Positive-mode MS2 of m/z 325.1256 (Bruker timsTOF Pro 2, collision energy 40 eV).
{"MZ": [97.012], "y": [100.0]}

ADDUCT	[M+H]+
CANDIDATE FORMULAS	C17H21FO3S (-3.8 ppm), C13H17FN6OS (+4.5 ppm), C18H19F3S (+7.3 ppm), C12H16F4N4O2 (-8.1 ppm), C14H18FN4O2P (+9.8 ppm); 57 CHNOPSFCl formulas within 10 ppm
FORMULA	C13H17FN6OS
PRECURSOR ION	C13H18FN6OS+
RDBE	8
NAME	N-{[(2S,4S)-4-fluoro-1-[(thiophen-2-yl)methyl]pyrrolidin-2-yl]methyl}-2-(1H-1,2,3,4-tetrazol-1-yl)acetamide
SMILES	O=C(Cn1cnnn1)NCC1CC(F)CN1Cc1cccs1
